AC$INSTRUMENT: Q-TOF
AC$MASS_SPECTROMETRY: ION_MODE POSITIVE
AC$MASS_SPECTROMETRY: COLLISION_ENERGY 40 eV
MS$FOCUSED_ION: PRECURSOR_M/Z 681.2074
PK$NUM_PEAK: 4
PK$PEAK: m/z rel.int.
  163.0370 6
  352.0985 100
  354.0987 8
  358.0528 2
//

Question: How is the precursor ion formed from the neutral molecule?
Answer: [2M+Na]+
Question: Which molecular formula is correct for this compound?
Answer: C18H19NO3S
Question: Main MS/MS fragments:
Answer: 352.0985 C18H19NNaO3S+; 163.0370 C7H8NaO3+
Question: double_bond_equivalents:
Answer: 10
Question: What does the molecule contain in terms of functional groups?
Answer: carboxylic acid, amide, benzene ring, thiophene
Question: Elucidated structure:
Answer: O=C(O)C1CCC(C(=O)N(Cc2ccsc2)c2ccccc2)C1
Question: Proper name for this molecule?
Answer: rac-(1R,3S)-3-{phenyl[(thiophen-3-yl)methyl]carbamoyl}cyclopentane-1-carboxylic acid
